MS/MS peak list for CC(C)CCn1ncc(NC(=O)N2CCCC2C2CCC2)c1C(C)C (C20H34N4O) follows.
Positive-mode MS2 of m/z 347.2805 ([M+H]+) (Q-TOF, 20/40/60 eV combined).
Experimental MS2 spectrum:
Big peaks [>30%] at m/z 222.161 [C12H20N3O+]	347.282 [C20H35N4O+].
Mid-size peaks [5-30%] at m/z 152.082 [C7H10N3O+]	126.128 [C8H16N+]	110.036	180.114 [C9H14N3O+].
Collision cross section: 197.2
